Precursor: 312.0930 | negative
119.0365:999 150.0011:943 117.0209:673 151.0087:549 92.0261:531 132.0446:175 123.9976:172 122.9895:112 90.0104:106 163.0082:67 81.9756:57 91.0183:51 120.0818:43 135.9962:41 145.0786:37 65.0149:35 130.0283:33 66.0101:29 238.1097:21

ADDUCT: [M-H]-
FORMULA: C15H15N5OS
GROUPS: amide; thioether; benzene ring; imidazole; pyrimidine
NAME: N-(3,5-dimethylphenyl)-2-(7H-purin-6-ylsulfanyl)acetamide
SMILES: Cc1cc(C)cc(NC(=O)CSc2ncnc3nc[nH]c23)c1
INSTRUMENT: Bruker timsTOF Pro 2
COLLISION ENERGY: 60 eV
CCS: 175.1
